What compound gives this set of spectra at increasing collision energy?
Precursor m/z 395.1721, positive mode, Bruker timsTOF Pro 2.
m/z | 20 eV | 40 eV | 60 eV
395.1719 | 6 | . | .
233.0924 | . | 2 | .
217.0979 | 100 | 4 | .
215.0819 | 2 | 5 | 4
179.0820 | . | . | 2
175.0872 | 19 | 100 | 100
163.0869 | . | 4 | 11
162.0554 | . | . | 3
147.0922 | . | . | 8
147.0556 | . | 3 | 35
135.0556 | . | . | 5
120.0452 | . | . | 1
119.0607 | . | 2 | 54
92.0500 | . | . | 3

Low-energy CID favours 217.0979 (C12H13N2O2+), whereas high-energy CID favours 175.0872 (C10H11N2O+).
1. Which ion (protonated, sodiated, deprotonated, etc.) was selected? [M+H]+
2. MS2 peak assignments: 217.0979 C12H13N2O2+; 175.0872 C10H11N2O+; 163.0869 C9H11N2O+; 147.0556 C8H7N2O+; 119.0607 C7H7N2+
3. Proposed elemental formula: C21H22N4O4
4. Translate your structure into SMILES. CCn1c(=O)n(CCC(=O)Nc2ccc3c(c2)NC(=O)C(C)O3)c2ccccc21
